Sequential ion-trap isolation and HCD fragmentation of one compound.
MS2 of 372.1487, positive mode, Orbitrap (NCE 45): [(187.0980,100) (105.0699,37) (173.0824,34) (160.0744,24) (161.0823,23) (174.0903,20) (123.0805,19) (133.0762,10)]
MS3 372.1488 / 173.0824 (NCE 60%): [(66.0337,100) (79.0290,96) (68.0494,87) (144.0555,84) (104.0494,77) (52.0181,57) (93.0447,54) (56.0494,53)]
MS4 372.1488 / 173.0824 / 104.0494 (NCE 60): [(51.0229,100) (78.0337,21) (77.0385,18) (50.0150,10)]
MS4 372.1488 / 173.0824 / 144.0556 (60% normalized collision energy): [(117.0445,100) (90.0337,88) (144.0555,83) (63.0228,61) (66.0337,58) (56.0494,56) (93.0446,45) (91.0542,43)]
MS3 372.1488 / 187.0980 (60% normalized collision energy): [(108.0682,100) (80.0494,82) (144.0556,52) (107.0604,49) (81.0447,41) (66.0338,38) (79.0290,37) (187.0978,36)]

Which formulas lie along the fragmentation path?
C18H22N5O2S+, minus C9H13NO2S gives C9H9N4+, minus CH3N gives C8H6N3+
C18H22N5O2S+, minus C8H11NO2S gives C10H11N4+
- State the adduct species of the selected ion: [M+H]+
- Formula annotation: C18H21N5O2S
- In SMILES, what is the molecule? c1cccn1-c1ccc(NCCNS(=O)(=O)c2cc(C)ccc2C)nn1
- What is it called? N-(2-((6-(1H-pyrrol-1-yl)pyridazin-3-yl)amino)ethyl)-2,5-dimethylbenzenesulfonamide
